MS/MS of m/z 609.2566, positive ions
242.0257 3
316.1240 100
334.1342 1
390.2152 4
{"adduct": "[2M+Na]+", "neutral_mass": "293.1340", "formula": "C15H17F2N3O", "precursor_ion": "C30H34F4N6NaO2+", "instrument": "Bruker timsTOF Pro 2", "collision_energy": "20 eV", "ccs": "290.5"}
